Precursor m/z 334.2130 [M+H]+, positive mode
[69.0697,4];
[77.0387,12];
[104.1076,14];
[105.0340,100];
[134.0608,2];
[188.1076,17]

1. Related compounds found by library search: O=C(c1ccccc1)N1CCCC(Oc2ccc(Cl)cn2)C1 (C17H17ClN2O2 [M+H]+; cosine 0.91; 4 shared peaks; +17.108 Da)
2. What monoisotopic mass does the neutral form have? 333.2052
3. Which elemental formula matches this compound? C18H27N3O3
4. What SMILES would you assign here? CC(C)C(CO)NC(=O)NC1CCN(C(=O)c2ccccc2)CC1
5. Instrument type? Bruker timsTOF Pro 2
6. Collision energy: 40 eV
7. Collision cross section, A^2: 180.7
